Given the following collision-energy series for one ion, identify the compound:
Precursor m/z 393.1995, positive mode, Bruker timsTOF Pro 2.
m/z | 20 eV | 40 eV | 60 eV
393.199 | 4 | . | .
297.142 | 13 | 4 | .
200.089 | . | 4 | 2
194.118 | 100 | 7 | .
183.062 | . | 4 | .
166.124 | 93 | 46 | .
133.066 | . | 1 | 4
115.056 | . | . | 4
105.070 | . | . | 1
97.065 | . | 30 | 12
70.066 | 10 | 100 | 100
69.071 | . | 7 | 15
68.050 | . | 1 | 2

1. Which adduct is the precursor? [M+H]+
2. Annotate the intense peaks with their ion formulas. 297.142 C15H19F2N2O2+, 97.065 C6H9O+, 70.066 C4H8N+, 69.071 C5H9+
3. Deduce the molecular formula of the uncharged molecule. C21H26F2N2O3
4. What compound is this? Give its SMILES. O=C(NC1CC1c1ccc(OC(F)F)cc1)C1CCCN1C(=O)C1CCCC1
5. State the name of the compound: 1-cyclopentanecarbonyl-N-[(1R,2S)-2-[4-(difluoromethoxy)phenyl]cyclopropyl]pyrrolidine-2-carboxamide
